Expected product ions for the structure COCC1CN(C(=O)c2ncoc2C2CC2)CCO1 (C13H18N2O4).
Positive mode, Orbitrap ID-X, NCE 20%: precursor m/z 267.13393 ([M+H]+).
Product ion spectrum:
71.04902 (8), 82.06498 (7), 102.05479 (3), 108.04426 (9), 136.03922 (19), 154.04965 (100), 179.08144 (88), 180.06551 (12), 209.09184 (4), 235.10759 (20), 267.13370 (64)
